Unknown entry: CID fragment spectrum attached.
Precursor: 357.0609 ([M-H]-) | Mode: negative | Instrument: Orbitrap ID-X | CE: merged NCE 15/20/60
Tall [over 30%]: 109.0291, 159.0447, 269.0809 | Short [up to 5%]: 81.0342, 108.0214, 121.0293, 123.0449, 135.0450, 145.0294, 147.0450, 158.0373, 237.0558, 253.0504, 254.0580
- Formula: C18H14O8
- What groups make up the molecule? carboxylic acid, phenol, benzene ring
- Output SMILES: O=C(O)C=Cc1ccc(O)c(O)c1C(=Cc1ccc(O)c(O)c1)C(=O)O
